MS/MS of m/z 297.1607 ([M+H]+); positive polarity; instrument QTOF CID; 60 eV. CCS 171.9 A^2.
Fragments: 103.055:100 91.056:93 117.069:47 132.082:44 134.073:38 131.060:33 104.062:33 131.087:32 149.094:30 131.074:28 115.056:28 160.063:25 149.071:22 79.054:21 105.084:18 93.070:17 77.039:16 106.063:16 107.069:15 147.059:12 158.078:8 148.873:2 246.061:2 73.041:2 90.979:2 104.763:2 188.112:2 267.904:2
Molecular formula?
C18H20N2O2
Can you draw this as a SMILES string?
COc1ccc(C)cc1C(C)Nc1ccc2c(c1)C(=O)NC2
